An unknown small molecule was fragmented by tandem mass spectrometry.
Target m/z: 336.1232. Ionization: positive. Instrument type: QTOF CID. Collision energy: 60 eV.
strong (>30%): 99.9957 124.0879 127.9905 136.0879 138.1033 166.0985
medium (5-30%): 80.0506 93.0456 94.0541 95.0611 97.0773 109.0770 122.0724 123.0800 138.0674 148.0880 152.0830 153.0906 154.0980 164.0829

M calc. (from [M+H]+): 336.1232 - 1.0073 = 335.1159 Da
69 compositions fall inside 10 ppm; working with C15H18ClN5O2 (+3.0 ppm; RDBE 9).
Subformula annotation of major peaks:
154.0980 C7H12N3O+, loss of C8H7ClN2O
138.1033 C7H12N3+, loss of C8H7ClN2O2
127.9905 C5H3ClNO+, loss of C10H16N4O
124.0879 C6H10N3+, loss of C9H9ClN2O2
109.0770 C6H9N2+, loss of C9H10ClN3O2
99.9957 C4H3ClN+, loss of C11H16N4O2
95.0611 C5H7N2+, loss of C10H12ClN3O2
94.0541 C5H6N2+, loss of C10H13ClN3O2
93.0456 C5H5N2+, loss of C10H14ClN3O2
Which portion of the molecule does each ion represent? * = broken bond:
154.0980 *OC(*)c1ccnc(N(C)C)n1
138.1033 *C(*)c1ccnc(N(C)C)n1
127.9905 *C(=O)c1cc(Cl)c[nH]1
124.0879 *c1ccnc(N(C)C)n1
What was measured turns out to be CN(C)c1nccc(C2CN(C(=O)c3cc(Cl)c[nH]3)CCO2)n1, i.e. C15H18ClN5O2.
